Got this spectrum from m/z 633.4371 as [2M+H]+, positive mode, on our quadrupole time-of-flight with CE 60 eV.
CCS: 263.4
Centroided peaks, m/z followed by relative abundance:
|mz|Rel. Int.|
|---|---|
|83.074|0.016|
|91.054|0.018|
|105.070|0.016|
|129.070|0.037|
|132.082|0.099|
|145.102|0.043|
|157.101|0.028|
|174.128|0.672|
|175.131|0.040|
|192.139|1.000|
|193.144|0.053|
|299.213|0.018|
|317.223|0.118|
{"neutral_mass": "316.2151", "formula": "C19H28N2O2", "fragments": "317.223 C19H29N2O2+; 192.139 C12H18NO+; 174.128 C12H16N+; 145.102 C11H13+; 132.082 C9H10N+", "smiles": "O=C(NC1CCCCC1)N1CCC(CO)(c2ccccc2)CC1"}
